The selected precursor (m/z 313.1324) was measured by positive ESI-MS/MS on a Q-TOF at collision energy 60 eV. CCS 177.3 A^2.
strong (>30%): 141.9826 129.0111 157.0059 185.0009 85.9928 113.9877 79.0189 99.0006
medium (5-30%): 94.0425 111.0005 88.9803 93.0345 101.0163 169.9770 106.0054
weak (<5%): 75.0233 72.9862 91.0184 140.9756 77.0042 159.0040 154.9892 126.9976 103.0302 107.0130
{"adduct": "[M+H]+", "formula": "C15H21ClN2O3", "smiles": "CCCOc1c(Cl)cc(C(=O)N2CCC(N)C2)cc1OC"}
